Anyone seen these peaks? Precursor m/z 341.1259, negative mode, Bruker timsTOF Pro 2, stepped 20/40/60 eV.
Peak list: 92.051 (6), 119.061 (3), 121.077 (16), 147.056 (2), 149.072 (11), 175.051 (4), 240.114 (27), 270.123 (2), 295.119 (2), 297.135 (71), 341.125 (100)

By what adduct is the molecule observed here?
[M-H]-
Suggest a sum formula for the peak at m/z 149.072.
C8H9N2O-
Precursor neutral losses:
CO2 (carbon dioxide) to 297.135
What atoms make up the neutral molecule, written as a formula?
C17H18N4O4
Calc. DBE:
11
Identity:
2-[(4-{4H,5H,6H,7H-pyrazolo[1,5-a]pyridine-3-amido}phenyl)formamido]acetic acid
Top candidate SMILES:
O=C(O)CNC(=O)c1ccc(NC(=O)c2cnn3c2CCCC3)cc1
